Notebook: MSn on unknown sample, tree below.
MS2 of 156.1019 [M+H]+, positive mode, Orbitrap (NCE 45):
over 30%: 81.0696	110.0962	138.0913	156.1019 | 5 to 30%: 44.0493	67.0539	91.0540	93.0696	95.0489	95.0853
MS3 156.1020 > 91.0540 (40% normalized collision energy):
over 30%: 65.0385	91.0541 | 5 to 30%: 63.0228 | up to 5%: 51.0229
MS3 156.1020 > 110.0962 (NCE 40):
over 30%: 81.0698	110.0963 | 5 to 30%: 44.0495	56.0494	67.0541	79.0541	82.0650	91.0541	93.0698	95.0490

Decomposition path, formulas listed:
C8H14NO2+ -(CH7NO2)-> C7H7+
C8H14NO2+ -(CH2O2)-> C7H12N+
1. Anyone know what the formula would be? C8H13NO2
2. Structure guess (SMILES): C12CCC(CNC1)C2C(=O)O
3. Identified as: 3-AZABICYCLO[3.2.1]OCTANE-8-CARBOXYLIC ACID
